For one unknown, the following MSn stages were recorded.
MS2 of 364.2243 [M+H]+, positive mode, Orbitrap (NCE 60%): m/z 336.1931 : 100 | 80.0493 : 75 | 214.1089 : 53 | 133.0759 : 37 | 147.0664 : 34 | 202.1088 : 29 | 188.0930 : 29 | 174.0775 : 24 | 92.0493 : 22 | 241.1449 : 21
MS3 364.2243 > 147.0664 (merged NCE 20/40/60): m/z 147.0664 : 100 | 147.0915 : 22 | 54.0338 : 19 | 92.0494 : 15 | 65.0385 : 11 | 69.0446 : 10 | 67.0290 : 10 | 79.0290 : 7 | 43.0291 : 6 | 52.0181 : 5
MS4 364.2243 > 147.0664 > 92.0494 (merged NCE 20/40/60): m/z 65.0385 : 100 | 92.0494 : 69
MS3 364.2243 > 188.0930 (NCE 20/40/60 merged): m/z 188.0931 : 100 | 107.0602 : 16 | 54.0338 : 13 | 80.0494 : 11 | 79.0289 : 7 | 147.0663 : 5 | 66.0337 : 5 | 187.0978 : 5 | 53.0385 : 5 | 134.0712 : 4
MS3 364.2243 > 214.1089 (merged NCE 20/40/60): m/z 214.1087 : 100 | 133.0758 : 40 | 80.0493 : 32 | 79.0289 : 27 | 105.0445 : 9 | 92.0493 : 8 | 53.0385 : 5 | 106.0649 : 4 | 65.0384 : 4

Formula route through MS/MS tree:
C20H26N7+ -(C13H19N3)-> C7H7N4+ -(CHN3)-> C6H6N+
C20H26N7+ -(C11H16N2)-> C9H10N5+
C20H26N7+ -(C9H14N2)-> C11H12N5+
Question: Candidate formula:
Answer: C20H25N7
Question: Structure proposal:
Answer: c1cc(CN2CCCN(c3ccc4nnc(C5CCC5)n4n3)CC2)ccn1
